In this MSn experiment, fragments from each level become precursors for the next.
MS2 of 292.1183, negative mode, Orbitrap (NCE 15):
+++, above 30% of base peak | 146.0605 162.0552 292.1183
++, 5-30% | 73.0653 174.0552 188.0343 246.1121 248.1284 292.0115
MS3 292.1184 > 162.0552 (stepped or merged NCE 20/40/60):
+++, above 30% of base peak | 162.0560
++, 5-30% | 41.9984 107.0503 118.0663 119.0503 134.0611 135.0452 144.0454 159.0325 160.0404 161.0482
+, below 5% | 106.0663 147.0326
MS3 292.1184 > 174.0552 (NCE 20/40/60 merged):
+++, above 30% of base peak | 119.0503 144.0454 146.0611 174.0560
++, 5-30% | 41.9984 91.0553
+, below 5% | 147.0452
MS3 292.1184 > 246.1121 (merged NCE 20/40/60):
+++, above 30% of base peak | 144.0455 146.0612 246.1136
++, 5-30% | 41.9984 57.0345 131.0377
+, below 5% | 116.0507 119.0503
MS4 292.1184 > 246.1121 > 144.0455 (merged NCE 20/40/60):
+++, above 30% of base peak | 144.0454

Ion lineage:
C15H18NO5- -(C6H10O3)-> C9H8NO2-
C15H18NO5- -(C5H10O3)-> C10H8NO2-
C15H18NO5- -(CH2O2)-> C14H16NO3- -(C5H10O2)-> C9H6NO-
Which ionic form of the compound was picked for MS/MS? [M-H]-. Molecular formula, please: C15H19NO5. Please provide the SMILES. c12ccc(O)cc1CCN(C(=O)OC(C)(C)C)C2C(=O)O.
